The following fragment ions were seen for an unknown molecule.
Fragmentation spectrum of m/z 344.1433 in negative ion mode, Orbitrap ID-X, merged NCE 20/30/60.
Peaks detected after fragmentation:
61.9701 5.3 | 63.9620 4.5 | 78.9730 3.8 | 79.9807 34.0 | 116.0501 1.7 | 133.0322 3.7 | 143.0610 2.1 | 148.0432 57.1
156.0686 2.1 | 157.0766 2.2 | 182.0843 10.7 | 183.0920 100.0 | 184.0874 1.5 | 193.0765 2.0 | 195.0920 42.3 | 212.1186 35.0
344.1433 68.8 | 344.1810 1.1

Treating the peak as [M-H]- leaves a neutral of 344.1433 + 1.0073 = 345.1506 Da.
Only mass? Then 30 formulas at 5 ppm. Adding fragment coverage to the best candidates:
C18H23N3O2S -1.5 ppm, 100%
C9H25FN7O2PS -1.8 ppm, 95%
C16H17F2N7 -2.2 ppm, 83%
On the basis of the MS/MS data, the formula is C18H23N3O2S (-1.5 ppm; 9 rings and double bonds).
Subformula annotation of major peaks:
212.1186 C13H14N3-, loss of C5H8O2S
195.0920 C13H11N2-, loss of C5H11NO2S
183.0920 C12H11N2-, loss of C6H11NO2S
148.0432 C5H10NO2S-, loss of C13H12N2
79.9807 H2NO2S-, loss of C18H20N2
Possible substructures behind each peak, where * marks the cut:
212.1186 *N1CCCC1c1ncc(-c2ccccc2)[nH]1
195.0920 *CCCC(*)c1ncc(-c2ccccc2)[nH]1
183.0920 *CCC(*)c1ncc(-c2ccccc2)[nH]1
Record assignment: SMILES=O=S(=O)(CCC1CC1)N1CCCC1c1ncc(-c2ccccc2)[nH]1; formula=C18H23N3O2S
